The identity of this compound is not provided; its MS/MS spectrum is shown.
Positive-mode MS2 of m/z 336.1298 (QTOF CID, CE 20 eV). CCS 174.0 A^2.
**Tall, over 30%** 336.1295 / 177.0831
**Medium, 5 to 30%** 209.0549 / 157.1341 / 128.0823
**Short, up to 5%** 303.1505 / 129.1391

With [M+H]+ as the ion type, we get M = 336.1298 - 1.0073 = 335.1225.
Mass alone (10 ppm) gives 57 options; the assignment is C15H18FN5OS, error +2.7 ppm, RDBE 9.
Main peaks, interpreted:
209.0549 C10H10FN2S+, loss of C5H9N3O
177.0831 C10H10FN2+, loss of C5H9N3OS
128.0823 C5H10N3O+, loss of C10H9FN2S
Possible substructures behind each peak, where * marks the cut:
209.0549 *SCc1nc2c(F)cccc2n1CC
177.0831 *Cc1nc2c(F)cccc2n1CC
128.0823 *c1nncn1CCOC
This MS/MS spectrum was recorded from CCn1c(CSc2nncn2CCOC)nc2c(F)cccc21, which has the formula C15H18FN5OS.
